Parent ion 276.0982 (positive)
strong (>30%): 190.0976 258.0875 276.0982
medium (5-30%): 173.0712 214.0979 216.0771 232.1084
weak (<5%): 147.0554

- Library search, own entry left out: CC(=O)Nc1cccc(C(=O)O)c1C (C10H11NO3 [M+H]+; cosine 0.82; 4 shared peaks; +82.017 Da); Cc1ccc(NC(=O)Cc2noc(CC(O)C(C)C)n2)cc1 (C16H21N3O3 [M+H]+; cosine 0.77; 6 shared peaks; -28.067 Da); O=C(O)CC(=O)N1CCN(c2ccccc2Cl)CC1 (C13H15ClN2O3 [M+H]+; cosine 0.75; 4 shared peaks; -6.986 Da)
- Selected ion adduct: [M+H]+
- Best-fit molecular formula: C13H13N3O4
- Proposed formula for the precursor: C13H14N3O4+
- Likely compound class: Benzodiazines
- Any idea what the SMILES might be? CC(NC(=O)CC(=O)O)c1nc(=O)c2ccccc2[nH]1
- Instrument: Orbitrap ID-X
- Energy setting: NCE 20%
